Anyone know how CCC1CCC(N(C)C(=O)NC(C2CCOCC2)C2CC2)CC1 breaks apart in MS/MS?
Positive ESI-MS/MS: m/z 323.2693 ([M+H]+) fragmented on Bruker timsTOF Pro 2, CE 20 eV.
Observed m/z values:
<peaks>
93.0710; 5,
95.0866; 11,
111.1177; 16,
121.1021; 6,
139.1126; 5,
142.1602; 5,
185.1655; 100,
323.2706; 25
</peaks>
